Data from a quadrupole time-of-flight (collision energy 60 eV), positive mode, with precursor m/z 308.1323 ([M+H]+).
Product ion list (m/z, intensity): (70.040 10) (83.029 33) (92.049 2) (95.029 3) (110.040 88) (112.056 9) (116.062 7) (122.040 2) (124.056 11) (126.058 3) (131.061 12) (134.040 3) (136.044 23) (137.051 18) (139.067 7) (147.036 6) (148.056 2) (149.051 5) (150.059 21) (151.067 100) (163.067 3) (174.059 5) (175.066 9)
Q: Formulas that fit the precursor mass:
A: C16H19ClFN3 (-0.4 ppm), C14H15F2N5O (+1.8 ppm), C14H23F2NS2 (+3.3 ppm); 31 CHNOPSFCl formulas within 10 ppm
Q: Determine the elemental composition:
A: C14H15F2N5O
Q: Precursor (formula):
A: C14H16F2N5O+
Q: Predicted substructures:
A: lactam; aniline nitrogen; benzene ring; aryl fluoride
Q: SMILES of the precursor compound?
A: O=C1CCN(Cc2ncnn2CCF)c2ccc(F)cc2N1
